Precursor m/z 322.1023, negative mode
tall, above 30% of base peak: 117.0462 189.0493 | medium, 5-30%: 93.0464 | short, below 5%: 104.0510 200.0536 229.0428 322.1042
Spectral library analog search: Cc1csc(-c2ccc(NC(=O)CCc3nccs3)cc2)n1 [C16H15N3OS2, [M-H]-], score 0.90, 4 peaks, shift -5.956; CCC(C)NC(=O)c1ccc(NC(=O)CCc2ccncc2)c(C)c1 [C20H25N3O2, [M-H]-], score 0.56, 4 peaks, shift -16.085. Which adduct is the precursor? [M-H]-. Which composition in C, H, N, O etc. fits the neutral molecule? C18H17N3OS. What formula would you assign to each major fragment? 189.0493 C10H9N2S-. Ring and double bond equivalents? 12. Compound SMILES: Cc1csc(-c2ccc(NC(=O)CCc3ccccn3)cc2)n1. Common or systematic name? N-[4-(4-methyl-1,3-thiazol-2-yl)phenyl]-3-(pyridin-2-yl)propanamide. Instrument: Bruker timsTOF Pro 2. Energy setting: 40 eV. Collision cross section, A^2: 185.9.
